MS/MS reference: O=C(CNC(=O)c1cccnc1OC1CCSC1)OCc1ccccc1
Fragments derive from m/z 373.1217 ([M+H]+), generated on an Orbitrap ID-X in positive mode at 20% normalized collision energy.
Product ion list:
+++ (above 30% of base peak): 91.054. ++ (5-30%): 87.026 151.050 179.045 226.054 287.103 373.122. + (below 5%): 120.081 140.034 186.092 197.056 208.043 237.069 241.097 269.092.
